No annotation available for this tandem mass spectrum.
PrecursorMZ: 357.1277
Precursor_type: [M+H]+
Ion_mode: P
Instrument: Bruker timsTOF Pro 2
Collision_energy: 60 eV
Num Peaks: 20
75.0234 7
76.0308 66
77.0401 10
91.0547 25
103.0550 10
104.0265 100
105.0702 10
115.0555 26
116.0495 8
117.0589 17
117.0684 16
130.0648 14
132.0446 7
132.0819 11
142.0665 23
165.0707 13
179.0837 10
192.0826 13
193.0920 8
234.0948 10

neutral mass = 356.1195
precursor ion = C19H21N2O3S+
fragments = 142.0665 C10H8N+; 130.0648 C9H8N+; 117.0684 C9H9+; 117.0589 C8H7N+; 115.0555 C9H7+; 104.0265 C7H4O+; 91.0547 C7H7+; 76.0308 C6H4+
diagnostic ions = 91.0547 = benzyl/tropylium; 77.0401 = phenyl
formula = C19H20N2O3S
rdbe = 11
groups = amide; sulfonamide; benzene ring
smiles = O=C(c1cccc(S(=O)(=O)NC2CC2)c1)N1CCc2ccccc2C1
